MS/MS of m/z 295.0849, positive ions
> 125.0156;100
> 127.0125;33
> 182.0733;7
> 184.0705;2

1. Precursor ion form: [M+H]+
2. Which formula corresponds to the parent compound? C14H15ClN2O3
3. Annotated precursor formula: C14H16ClN2O3+
4. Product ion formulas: 182.0733 C10H13ClN+; 125.0156 C7H6Cl+
5. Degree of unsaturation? 8
6. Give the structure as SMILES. CCN(Cc1nc(C(=O)O)co1)Cc1ccccc1Cl
7. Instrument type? Bruker timsTOF Pro 2
8. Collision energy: 40 eV
9. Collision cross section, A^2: 162.5
